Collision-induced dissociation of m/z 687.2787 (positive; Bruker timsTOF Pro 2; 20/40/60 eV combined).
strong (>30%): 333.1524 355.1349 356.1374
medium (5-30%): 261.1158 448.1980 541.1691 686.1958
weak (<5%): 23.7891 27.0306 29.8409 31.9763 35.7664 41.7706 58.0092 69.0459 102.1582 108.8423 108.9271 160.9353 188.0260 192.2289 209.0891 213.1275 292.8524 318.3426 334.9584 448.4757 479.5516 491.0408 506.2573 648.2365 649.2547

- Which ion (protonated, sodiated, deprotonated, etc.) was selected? [2M+Na]+
- Which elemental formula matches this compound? C17H18F2N4O
- Write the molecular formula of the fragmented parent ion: C34H36F4N8NaO2+
- Compound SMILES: c1ccc(F)c(C2(CNC(=O)c3nccnc3N)CCCC2)c1F
